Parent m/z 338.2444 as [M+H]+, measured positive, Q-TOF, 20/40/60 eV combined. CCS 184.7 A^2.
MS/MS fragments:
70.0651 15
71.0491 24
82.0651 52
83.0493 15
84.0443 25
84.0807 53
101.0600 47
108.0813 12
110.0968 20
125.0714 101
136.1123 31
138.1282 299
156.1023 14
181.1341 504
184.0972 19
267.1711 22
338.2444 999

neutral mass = 337.2365
precursor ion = C18H32N3O3+
fragments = 181.1341 C10H17N2O+, 138.1282 C9H16N+, 136.1123 C9H14N+, 125.0714 C6H9N2O+, 101.0600 C5H9O2+, 84.0807 C5H10N+, 82.0651 C5H8N+
diagnostic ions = 84.0807 = tetrahydropyridinium (piperidine type)
formula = C18H31N3O3
rdbe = 5
groups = tertiary amine, urea, piperidine, morpholine
smiles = C=C(C)CN1CCC(NC(=O)N2CC(C)OC3(CCOC3)C2)CC1
